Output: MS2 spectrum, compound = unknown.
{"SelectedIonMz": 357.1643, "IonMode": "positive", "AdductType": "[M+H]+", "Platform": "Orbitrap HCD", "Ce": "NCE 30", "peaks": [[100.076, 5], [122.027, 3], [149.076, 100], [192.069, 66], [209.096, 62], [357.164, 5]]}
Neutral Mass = 356.1570
Fragments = 209.096 C7H17N2O3S+; 192.069 C7H14NO3S+; 149.076 C10H10F+; 100.076 C5H10NO+
Diagnostic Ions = 100.076 = methylene-morpholinium
Formula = C17H25FN2O3S
Rdbe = 6
Smiles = O=S(=O)(CCCN1CCOCC1)NC1CCCc2ccc(F)cc21
